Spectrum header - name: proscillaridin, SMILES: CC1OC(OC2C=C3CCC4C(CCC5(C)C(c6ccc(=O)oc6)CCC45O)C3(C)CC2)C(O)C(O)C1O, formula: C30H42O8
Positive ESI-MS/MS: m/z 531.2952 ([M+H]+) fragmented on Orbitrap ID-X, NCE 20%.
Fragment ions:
x=531.2954 y=100 C30H43O8+
x=367.2254 y=24 C24H31O3+
x=349.2164 y=28 C24H29O2+
x=119.0851 y=15 C9H11+
